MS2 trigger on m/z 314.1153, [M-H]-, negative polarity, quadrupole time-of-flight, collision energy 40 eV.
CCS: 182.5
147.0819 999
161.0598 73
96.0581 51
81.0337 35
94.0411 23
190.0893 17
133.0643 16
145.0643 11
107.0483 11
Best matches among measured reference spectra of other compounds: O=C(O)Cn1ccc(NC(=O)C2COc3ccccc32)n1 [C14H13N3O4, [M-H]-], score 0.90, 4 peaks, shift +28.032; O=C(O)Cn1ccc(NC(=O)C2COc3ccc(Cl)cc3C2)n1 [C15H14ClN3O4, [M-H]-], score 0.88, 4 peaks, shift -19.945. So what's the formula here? C16H17N3O4. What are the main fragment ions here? 161.0598 C10H9O2-, 147.0819 C10H11O-, 96.0581 C4H6N3-. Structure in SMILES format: Cc1cc2c(cc1C)C(C(=O)Nc1ccn(CC(=O)O)n1)CO2.
